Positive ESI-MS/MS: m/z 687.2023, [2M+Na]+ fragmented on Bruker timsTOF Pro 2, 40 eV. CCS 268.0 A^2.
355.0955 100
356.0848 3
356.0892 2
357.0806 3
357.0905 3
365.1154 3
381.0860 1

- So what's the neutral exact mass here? 332.1055
- Write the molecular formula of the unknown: C14H16N6O2S
